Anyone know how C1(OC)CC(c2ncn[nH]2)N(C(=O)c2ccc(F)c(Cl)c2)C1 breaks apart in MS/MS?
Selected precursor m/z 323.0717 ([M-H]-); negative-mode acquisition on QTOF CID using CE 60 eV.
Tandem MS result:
91.030  0.08 <C5H3N2->
92.024  0.06 <C4H2N3->
92.026  0.06
94.042  0.41 <C4H4N3->
105.036  0.04
106.042  1.00
107.049  0.04
108.045  0.03 <C6H6NO->
108.057  0.16
118.010  0.18 <C7HFN->
118.038  0.13
118.043  0.04
128.992  0.04 <C6H3ClF->
133.052  0.15 <C6H5N4->
134.036  0.15 <C6H4N3O->
134.040  0.09 <C8H5FN->
153.986  0.22 <C7H2ClFN->
